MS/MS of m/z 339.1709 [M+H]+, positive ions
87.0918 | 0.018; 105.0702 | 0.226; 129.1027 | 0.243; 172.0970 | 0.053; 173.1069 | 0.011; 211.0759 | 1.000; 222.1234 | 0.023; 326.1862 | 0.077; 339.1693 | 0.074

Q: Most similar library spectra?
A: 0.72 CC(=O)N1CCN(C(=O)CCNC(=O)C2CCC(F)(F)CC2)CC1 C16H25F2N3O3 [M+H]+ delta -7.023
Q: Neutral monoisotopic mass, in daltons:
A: 338.1630
Q: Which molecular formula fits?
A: C20H22N2O3
Q: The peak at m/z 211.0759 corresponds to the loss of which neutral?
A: C6H12N2O
Q: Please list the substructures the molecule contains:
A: amide, phenol, benzene ring, piperazine
Q: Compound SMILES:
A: c1c(Cc2ccccc2)ccc(O)c1C(=O)N1CCN(C(C)=O)CC1
Q: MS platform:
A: Bruker timsTOF Pro 2
Q: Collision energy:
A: 20 eV
Q: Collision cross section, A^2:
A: 181.5
